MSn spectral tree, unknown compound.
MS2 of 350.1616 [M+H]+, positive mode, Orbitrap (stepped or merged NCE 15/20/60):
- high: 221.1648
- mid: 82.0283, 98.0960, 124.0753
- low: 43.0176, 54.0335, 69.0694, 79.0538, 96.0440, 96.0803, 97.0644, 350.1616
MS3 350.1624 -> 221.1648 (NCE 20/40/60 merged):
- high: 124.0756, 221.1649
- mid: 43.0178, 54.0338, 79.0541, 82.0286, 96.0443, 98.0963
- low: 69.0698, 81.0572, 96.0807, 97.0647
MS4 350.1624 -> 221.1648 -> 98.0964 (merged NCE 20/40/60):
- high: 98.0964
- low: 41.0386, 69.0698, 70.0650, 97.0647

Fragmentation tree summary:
C18H25ClN3O2+ -(C5H4ClNO)-> C13H21N2O+ -(C7H9NO)-> C6H12N+
Question: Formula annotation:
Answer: C18H24ClN3O2
Question: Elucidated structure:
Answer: CC(C)c1ocnc1CN1CCC(COc2ccncc2Cl)CC1
